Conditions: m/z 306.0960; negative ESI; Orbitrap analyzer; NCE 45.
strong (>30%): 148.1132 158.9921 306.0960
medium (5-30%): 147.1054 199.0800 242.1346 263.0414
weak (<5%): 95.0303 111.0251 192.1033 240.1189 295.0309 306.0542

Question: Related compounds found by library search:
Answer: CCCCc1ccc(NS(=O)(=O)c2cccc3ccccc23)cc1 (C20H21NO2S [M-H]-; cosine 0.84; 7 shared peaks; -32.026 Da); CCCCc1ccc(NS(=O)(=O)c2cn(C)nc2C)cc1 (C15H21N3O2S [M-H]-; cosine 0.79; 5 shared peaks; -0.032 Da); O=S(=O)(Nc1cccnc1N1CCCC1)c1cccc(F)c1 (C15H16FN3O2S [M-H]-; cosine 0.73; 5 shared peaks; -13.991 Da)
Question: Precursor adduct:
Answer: [M-H]-
Question: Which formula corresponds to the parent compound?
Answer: C16H18FNO2S
Question: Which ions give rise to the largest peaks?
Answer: 158.9921 C6H4FO2S-, 148.1132 C10H14N-, 147.1054 C10H13N-, 95.0303 C6H4F-
Question: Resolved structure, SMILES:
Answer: CCCCc1ccc(NS(=O)(=O)c2ccc(F)cc2)cc1
